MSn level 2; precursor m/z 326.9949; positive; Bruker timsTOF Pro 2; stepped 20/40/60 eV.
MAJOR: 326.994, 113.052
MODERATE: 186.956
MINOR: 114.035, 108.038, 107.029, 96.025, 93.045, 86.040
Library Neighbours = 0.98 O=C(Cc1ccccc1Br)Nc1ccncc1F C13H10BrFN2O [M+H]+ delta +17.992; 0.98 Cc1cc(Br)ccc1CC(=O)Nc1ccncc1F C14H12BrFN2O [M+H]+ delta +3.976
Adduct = [M+H]+
Formula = C13H9BrF2N2O
Groups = amide; benzene ring; pyridine; aryl fluoride; aryl bromide
Smiles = c1cc(CC(=O)Nc2ccncc2F)cc(F)c1Br
